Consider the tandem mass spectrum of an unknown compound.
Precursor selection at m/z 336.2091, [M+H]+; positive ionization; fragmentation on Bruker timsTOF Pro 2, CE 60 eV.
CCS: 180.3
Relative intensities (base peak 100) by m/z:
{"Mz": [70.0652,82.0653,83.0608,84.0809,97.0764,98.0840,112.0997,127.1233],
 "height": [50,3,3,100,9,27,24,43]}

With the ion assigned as [M+H]+, the free molecule has mass 336.2091 - 1.0073 = 335.2018.
Of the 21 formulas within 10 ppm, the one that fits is C18H26FN3O2 (+2.7 ppm, RDBE 7).
Interpreting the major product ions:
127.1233 C7H15N2+, loss of C11H12FNO2
112.0997 C6H12N2+, loss of C12H15FNO2
98.0840 C5H10N2+, loss of C13H17FNO2
84.0809 C5H10N+, loss of C13H17FN2O2
70.0652 C4H8N+, loss of C14H19FN2O2
The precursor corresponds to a C18H26FN3O2 species with structure CC(C(=O)N1CCOC(c2cccc(F)c2)C1)N1CCN(C)CC1.
